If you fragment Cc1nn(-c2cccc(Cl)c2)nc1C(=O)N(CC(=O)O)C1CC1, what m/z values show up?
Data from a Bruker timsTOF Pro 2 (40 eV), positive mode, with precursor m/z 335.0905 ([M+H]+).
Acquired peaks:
LARGE (>30%): 220.0279 [C10H7ClN3O+]. MEDIUM (5-30%): 111.0001 [C6H4Cl+], 151.0065. SMALL (<5%): 123.0002, 137.0158.
Ion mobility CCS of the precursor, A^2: 177.5
